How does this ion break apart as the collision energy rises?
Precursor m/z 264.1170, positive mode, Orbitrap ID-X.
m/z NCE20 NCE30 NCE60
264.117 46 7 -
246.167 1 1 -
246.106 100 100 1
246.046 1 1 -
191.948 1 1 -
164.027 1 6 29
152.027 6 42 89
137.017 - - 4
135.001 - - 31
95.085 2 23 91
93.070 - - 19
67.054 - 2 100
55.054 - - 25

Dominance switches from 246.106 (C13H16N3S+) to 67.054 (C5H7+) across the collision energy range.
Adduct: [M+H]+
Fragments: 246.106 C13H16N3S+; 164.027 C7H6N3S+; 152.027 C6H6N3S+; 135.001 C6H3N2S+; 95.085 C7H11+; 93.070 C7H9+; 67.054 C5H7+; 55.054 C4H7+
Formula: C13H17N3OS
Smiles: OC1(CNc2ncnc3sccc23)CCCCC1
